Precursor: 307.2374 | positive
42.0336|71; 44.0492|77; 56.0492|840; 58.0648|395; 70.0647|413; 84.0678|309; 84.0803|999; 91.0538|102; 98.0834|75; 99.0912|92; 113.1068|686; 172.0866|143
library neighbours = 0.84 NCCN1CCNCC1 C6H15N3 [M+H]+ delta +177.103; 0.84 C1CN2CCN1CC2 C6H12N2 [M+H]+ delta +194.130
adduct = [M+H]+
formula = C18H30N2O2
diagnostic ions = 91.0538 = benzyl/tropylium
groups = secondary amine, tertiary amine, benzene ring, piperazine
smiles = CC(C)c1ccc(C)cc1OCCOCCN1CCNCC1
instrument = Orbitrap ID-X
collision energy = 60% (normalized)
